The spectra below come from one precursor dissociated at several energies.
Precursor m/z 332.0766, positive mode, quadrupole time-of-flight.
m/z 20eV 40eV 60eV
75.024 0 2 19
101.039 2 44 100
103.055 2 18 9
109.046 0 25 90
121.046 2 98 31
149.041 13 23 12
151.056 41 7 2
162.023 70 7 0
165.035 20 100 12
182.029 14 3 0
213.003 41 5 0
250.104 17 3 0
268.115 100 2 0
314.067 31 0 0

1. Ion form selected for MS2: [M+H]+
2. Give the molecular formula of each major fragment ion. 314.067 C14H14F2NO3S+, 182.029 C5H9FNO3S+, 103.055 C5H8FO+, 101.039 C5H6FO+
3. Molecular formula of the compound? C14H15F2NO4S
4. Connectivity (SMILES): Cc1c(S(=O)(=O)N2CC(F)CC2CO)oc2ccc(F)cc12
